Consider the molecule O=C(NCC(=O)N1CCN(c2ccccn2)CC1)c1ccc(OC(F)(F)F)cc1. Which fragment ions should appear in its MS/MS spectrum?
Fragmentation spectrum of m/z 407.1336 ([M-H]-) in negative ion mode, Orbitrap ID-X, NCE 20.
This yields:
```
162.1031 9
244.0218 61
244.0569 6
273.0843 16
324.0952 7
407.1330 100
```
